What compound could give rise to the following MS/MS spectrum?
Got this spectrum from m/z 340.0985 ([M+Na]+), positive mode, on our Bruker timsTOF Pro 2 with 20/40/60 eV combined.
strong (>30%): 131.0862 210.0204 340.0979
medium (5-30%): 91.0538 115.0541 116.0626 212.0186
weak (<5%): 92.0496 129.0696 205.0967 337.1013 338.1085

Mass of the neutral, [M+Na]+ basis: 340.0985 - 22.9892 = 317.1093 Da
50 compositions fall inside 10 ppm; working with C17H19NO3S (+2.3 ppm; RDBE 9).
Formulas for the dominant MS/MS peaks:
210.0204 C7H9NNaO3S+, loss of C10H10
131.0862 C10H11+, loss of C7H8NNaO3S
129.0696 C10H9+, loss of C7H10NNaO3S
116.0626 C9H8+, loss of C8H11NNaO3S
115.0541 C9H7+, loss of C8H12NNaO3S
91.0538 C7H7+, loss of C10H12NNaO3S; benzyl/tropylium
The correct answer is 4-methoxy-N-(5-methyl-2,3-dihydro-1H-inden-1-yl)benzene-1-sulfonamide, C17H19NO3S, SMILES COc1ccc(S(=O)(=O)NC2CCc3cc(C)ccc32)cc1.
